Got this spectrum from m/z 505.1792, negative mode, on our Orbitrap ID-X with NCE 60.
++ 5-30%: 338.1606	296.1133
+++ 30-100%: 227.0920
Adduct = [M+Cl]-
Precursor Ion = C23H30ClN6O3S-
Fragments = 338.1606 C18H20N5O2-
Formula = C23H30N6O3S
Smiles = C1CCC(NC(=O)c2ccc3c(=O)n(CCC)c4nnc(SCC(=O)NC(C)C)n4c3c2)C1
